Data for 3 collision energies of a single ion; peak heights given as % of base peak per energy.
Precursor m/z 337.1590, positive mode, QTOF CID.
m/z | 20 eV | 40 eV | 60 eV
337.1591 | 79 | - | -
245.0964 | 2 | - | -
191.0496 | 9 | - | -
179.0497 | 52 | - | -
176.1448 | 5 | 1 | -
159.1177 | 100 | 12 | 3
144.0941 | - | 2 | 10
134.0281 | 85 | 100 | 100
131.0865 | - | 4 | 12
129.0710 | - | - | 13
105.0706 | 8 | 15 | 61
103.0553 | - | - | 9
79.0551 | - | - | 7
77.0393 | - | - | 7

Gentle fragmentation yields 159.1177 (C12H15+) as the main ion, while stronger fragmentation makes 134.0281 (C4H8NO2S+) the main ion.
How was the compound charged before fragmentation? [M+H]+
What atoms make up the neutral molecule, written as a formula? C17H24N2O3S
Proper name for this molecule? 2-{2-[2-(4-methylphenyl)piperidin-1-yl]-2-oxoethyl}-1lambda6,2-thiazolidine-1,1-dione
Enter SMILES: Cc1ccc(C2CCCCN2C(=O)CN2CCCS2(=O)=O)cc1
